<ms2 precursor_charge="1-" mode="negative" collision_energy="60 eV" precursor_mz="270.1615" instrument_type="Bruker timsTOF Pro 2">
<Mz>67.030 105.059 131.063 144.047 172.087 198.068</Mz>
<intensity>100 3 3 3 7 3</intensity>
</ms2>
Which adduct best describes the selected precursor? [M-H]-
If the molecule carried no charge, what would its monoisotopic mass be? 271.1685
Formula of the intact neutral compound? C16H21N3O
Annotate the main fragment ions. 105.059 C7H7N-; 67.030 C3H3N2-
Which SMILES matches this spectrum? CCC(CC)C(=O)Nc1cccc(Cn2cccn2)c1
